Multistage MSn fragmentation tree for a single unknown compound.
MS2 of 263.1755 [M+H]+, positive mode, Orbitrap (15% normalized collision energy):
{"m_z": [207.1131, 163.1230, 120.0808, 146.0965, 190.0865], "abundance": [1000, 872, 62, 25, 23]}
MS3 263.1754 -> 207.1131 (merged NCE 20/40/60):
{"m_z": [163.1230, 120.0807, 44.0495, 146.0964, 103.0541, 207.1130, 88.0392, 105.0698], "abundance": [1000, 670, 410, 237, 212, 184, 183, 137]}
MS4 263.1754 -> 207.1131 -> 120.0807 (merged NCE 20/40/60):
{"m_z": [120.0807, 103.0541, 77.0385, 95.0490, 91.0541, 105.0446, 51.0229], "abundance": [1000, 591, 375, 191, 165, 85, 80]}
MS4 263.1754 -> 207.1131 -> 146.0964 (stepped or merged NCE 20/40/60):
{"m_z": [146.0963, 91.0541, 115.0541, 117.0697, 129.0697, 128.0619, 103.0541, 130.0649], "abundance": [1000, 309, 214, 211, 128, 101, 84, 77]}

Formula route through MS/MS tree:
C15H23N2O2+ -(C4H8)-> C11H15N2O2+ -(C3H5NO2)-> C8H10N+
C15H23N2O2+ -(C4H8)-> C11H15N2O2+ -(CH3NO2)-> C10H12N+
- Write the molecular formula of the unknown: C15H22N2O2
- Putative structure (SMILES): CC(C)(C)OC(=O)N1CCNCC1c1ccccc1
